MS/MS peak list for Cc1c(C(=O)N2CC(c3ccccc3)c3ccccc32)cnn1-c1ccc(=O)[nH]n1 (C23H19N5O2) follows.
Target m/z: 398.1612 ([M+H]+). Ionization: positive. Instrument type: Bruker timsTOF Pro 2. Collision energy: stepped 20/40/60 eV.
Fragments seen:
[146.048, 0.07],[148.051, 0.12],[162.031, 0.02],[203.058, 1.00] C9H7N4O2+,[204.069, 0.13],[222.092, 0.04] C15H12NO+,[398.163, 0.64] C23H20N5O2+
Ion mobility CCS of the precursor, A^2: 201.0
